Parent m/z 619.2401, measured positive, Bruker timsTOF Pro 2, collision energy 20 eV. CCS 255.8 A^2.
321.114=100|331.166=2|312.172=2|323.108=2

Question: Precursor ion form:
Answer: [2M+Na]+
Question: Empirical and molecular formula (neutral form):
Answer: C15H20ClFN2O
